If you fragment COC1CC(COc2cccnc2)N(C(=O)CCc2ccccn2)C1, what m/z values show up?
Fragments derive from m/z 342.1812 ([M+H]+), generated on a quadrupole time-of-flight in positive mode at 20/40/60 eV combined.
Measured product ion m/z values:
247.1450 (100, C14H19N2O2+), 134.0607 (65, C8H8NO+), 106.0659 (30, C7H8N+), 342.1819 (10, C19H24N3O3+), 118.0658 (10, C8H8N+), 78.0343 (4, C5H4N+), 168.1035 (3, C9H14NO2+), 117.0580 (2, C8H7N+), 215.1184 (2, C13H15N2O+)
Ion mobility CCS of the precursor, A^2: 174.3
